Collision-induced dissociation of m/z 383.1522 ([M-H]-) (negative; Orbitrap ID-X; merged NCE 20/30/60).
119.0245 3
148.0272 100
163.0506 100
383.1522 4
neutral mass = 384.1598
formula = C20H21FN4O3
smiles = Cn1c(=O)oc2cc(NC(=O)NCC3CCN(c4ccc(F)cc4)C3)ccc21
